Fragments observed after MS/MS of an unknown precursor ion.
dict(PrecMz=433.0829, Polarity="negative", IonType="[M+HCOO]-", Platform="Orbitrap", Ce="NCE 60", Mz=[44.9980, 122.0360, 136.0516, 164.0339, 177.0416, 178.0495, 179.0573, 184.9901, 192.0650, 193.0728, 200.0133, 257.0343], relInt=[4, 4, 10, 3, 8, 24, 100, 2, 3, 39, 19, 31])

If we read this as [M+HCOO]-, the neutral should be 433.0829 - 44.9982 = 388.0847 Da.
Mass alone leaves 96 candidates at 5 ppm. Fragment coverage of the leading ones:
C16H14FN6O3P -0.5 ppm, 100%
C15H10F2N8O3 +0.8 ppm, 100%
C17H16N4O5S +1.4 ppm, 100%
Coverage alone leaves C17H16N4O5S and C15H10F2N8O3 tied. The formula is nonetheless C17H16N4O5S (+1.4 ppm, RDBE 12).
Interpreting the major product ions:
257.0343 C8H9N4O4S-, loss of C10H8O3
193.0728 C8H9N4O2-, loss of C10H8O5S
179.0573 C7H7N4O2-, loss of C11H10O5S
178.0495 C7H6N4O2-, loss of C11H11O5S
177.0416 C7H5N4O2-, loss of C11H12O5S
What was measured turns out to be Cn1c(=O)c2c(nc(S(C)(=O)=O)n2C)n(CC#Cc2cccc(O)c2)c1=O, i.e. C17H16N4O5S.
